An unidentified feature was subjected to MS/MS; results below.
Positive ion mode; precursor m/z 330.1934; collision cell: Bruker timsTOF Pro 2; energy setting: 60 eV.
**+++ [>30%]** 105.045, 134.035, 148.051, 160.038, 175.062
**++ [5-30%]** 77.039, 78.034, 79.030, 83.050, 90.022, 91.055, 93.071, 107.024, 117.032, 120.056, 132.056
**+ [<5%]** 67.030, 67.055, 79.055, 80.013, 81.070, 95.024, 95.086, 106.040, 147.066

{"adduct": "[M+H]+", "formula": "C17H23N5O2", "smiles": "Cc1cc2nccc(NC(=O)N3CC(CC4CCOCC4)C3)n2n1"}
